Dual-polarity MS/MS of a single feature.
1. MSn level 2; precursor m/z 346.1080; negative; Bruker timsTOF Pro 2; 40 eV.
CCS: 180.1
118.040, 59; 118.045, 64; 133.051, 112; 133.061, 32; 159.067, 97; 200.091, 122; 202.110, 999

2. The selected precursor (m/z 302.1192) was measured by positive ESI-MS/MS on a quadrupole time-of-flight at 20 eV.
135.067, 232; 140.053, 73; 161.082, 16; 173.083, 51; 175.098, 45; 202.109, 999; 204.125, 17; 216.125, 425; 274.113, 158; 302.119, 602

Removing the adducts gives 301.1098 from 346.1080 as [M+HCOO]-, 301.1119 from 302.1192 as [M+H]+.
1. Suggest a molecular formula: C13H15N7S
2. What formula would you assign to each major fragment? from the [M+H]+ precursor, 216.125 C11H14N5+; 202.109 C10H12N5+; 175.098 C9H11N4+; 173.083 C9H9N4+; 135.067 C6H7N4+
3. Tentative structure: C1CN(Cc2csnn2)CC1Nc1ccc2nccn2n1
